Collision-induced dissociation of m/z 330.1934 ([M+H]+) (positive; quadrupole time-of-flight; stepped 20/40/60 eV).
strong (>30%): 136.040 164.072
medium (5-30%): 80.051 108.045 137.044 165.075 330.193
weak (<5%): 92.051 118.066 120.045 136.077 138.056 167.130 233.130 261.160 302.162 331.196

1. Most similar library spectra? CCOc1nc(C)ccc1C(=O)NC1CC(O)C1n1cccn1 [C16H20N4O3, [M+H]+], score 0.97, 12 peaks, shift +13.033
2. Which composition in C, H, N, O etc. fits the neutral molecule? C17H23N5O2
3. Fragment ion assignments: 164.072 C9H10NO2+, 136.040 C7H6NO2+, 108.045 C6H6NO+
4. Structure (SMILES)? CCOc1nc(C)ccc1C(=O)N1CCCC(Cn2cncn2)C1
